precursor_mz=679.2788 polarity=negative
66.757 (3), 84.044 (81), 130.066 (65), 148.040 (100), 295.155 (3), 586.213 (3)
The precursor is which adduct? [2M-H]-. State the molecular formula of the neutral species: C19H20N2O4. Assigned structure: CC1Oc2ccccc2N(CC(=O)N(C)Cc2ccc(O)cc2)C1=O. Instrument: Bruker timsTOF Pro 2. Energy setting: 60 eV. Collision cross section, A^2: 249.7.
